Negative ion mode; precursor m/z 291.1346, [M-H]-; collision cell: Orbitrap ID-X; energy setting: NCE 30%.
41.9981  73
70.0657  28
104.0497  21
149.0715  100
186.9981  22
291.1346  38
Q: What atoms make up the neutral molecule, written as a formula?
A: C15H20N2O4
Q: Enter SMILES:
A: CC1CC(NC(=O)NCc2cccc(C(=O)O)c2)C(C)O1
